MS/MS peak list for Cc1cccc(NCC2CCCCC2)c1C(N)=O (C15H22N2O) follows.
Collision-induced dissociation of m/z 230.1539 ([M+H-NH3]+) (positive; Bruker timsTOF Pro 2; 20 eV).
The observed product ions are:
148.076 100 C9H10NO+
230.155 92 C15H20NO+
212.144 86 C15H18N+
136.076 58 C8H10NO+
132.081 40 C9H10N+
95.086 32 C7H11+
99.081 14
81.071 13 C6H9+
144.082 8 C10H10N+
120.081 6 C8H10N+
202.159 5 C14H20N+
83.087 4 C6H11+
Collision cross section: 160.5
